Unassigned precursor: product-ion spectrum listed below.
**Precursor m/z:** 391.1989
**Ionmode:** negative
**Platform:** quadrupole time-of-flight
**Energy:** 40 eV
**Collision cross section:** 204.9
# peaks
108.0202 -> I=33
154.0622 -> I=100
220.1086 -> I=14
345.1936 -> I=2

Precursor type [M+HCOO]-; M(neutral) = 391.1989 - 44.9982 = 346.2007 Da.
Of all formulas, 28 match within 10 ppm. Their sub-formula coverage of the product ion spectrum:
C18H26N4O3 +0.6 ppm, 100%
C16H23FN8 -6.6 ppm, 100%
C18H26F4N2 -7.3 ppm, 100%
C14H22N10O +8.4 ppm, 100%
Fragment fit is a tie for C18H26N4O3 and C16H23FN8. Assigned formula C18H26N4O3 (+0.6 ppm, RDBE 8).
Key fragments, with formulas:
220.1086 C11H14N3O2-, loss of C8H13NO3
154.0622 C6H8N3O2-, loss of C13H19NO3
108.0202 C4H2N3O-, loss of C15H25NO4
The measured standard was ethyl 2-[1-(cyclohex-3-ene-1-carbonyl)piperidin-4-yl]-3-imino-2,3-dihydro-1H-pyrazole-4-carboxylate (C18H26N4O3), SMILES CCOC(=O)c1c[nH]n(C2CCN(C(=O)C3CC=CCC3)CC2)c1=N.
